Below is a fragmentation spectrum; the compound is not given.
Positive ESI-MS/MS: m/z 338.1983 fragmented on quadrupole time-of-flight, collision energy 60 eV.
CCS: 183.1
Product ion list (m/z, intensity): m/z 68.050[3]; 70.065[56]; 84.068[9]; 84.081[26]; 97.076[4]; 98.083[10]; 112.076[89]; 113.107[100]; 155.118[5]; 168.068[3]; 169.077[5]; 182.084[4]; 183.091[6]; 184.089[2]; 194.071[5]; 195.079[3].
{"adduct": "[M+H]+", "formula": "C19H23N5O", "smiles": "CC(=O)N1CCN(CCNc2c(C#N)cnc3c(C)cccc23)CC1"}
